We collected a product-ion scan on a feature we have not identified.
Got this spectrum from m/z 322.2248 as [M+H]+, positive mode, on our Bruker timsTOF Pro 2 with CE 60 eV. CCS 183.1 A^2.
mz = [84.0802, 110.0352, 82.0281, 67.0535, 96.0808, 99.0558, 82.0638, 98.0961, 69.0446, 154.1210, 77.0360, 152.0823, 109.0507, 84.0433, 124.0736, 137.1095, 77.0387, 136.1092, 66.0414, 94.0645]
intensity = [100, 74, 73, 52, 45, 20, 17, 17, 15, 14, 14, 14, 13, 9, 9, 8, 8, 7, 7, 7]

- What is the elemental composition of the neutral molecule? C16H27N5O2
- SMILES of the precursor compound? Cc1c(C(=O)NC2CCCC2N2CCC(O)C2)nnn1C(C)C
